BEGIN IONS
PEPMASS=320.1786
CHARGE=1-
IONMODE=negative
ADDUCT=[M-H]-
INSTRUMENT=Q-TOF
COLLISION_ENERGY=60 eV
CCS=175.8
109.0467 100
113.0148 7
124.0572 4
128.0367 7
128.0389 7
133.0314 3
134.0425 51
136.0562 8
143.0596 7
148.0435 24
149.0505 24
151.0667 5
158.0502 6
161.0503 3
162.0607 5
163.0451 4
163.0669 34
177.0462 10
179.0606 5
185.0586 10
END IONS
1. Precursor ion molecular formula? C17H23FN3O2-
2. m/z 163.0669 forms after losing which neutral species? C8H15NO2
3. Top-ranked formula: C17H24FN3O2
4. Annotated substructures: amide, aniline nitrogen, benzene ring, aryl fluoride
5. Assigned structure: C1CCCCCC1NC(=O)CNc1cc(C(N)=O)cc(F)c1C
